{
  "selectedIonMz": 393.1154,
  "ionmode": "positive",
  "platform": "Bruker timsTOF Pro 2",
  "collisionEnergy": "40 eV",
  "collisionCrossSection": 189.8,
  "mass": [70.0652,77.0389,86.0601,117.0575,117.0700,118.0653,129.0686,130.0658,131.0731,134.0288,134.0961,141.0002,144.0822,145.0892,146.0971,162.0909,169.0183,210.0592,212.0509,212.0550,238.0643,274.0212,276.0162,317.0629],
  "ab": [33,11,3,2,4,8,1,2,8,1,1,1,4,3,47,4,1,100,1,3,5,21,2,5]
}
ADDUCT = [M+H]+
FORMULA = C15H24N2O6S2
SMILES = COCC(O)CN(C)S(=O)(=O)c1ccc(S(=O)(=O)N2CCCC2)cc1
